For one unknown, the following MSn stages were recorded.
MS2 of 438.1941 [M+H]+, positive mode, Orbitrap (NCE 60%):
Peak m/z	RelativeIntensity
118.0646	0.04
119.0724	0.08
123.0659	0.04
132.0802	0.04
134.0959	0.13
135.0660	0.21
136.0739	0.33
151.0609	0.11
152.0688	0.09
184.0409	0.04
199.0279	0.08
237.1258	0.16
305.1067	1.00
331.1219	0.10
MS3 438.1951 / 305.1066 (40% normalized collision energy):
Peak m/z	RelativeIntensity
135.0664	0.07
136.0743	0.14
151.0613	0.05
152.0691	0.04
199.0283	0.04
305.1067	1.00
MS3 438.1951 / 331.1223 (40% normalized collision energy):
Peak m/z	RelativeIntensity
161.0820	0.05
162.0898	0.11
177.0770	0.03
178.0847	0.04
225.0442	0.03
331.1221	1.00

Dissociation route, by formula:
C23H28N5O2S+, minus C9H11N gives C14H17N4O2S+
C23H28N5O2S+, minus C7H9N gives C16H19N4O2S+
- Which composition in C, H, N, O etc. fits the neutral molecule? C23H27N5O2S
- Structure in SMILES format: Cc1cccc(N2CCN(c3ncc(S(=O)(=O)c4ccc(C)c(C)c4)c(N)n3)CC2)c1
